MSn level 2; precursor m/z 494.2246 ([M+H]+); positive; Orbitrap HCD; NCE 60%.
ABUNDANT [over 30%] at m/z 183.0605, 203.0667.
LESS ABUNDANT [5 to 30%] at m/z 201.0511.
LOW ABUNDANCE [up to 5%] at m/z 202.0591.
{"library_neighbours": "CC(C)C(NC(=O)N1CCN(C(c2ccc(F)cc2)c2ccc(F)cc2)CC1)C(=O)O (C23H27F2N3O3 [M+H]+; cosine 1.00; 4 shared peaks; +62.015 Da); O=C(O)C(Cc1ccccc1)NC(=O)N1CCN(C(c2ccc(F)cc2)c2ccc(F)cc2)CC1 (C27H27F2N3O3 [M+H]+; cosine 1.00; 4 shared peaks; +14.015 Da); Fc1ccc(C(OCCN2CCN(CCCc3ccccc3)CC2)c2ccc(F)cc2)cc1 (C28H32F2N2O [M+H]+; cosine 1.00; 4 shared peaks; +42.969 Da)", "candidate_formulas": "C28H29F2N3O3 (-0.8 ppm), C23H35N5O3S2 (-1.6 ppm), C15H28F5N9O4 (-2.3 ppm), C22H35Cl2F2N5O (-2.7 ppm), C18H30ClF6N7 (+3.6 ppm); 122 CHNOPSFCl formulas within 5 ppm", "formula": "C28H29F2N3O3", "smiles": "COC(=O)C(Cc1ccccc1)NC(=O)N1CCN(C(c2ccc(F)cc2)c2ccc(F)cc2)CC1"}
